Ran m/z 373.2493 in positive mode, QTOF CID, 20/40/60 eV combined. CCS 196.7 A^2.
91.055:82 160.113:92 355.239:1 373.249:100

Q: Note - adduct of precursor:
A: [M+H]+
Q: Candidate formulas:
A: C22H32N2O3 (+2.0 ppm), C21H37ClO3 (-3.0 ppm), C17H33ClN6O (+4.3 ppm), C16H33N6O2P (+4.7 ppm), C19H34ClFN4 (-9.6 ppm); 30 CHNOPSFCl formulas within 10 ppm
Q: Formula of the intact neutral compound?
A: C22H32N2O3
Q: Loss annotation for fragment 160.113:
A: C11H19NO3
Q: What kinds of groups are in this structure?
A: amide, alcohol, tertiary amine, benzene ring, pyrrolidine
Q: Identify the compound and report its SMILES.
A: O=C(NCC1CCC2(CCOCC2)C1O)C1CCCN1Cc1ccccc1
Q: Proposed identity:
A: 1-benzyl-N-({1-hydroxy-8-oxaspiro[4.5]decan-2-yl}methyl)pyrrolidine-2-carboxamide
